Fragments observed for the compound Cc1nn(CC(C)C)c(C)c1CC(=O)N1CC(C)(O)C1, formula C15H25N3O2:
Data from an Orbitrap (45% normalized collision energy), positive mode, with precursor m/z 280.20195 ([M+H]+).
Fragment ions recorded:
[
57.06979 | 0.11 [C4H9+]
70.06498 | 0.18 [C4H8N+]
88.07552 | 0.46 [C4H10NO+]
109.07592 | 1.00 [C6H9N2+]
137.07095 | 0.14 [C7H9N2O+]
165.13875 | 0.38 [C10H17N2+]
166.09757 | 0.10 [C8H12N3O+]
224.13962 | 0.28 [C11H18N3O2+]
]
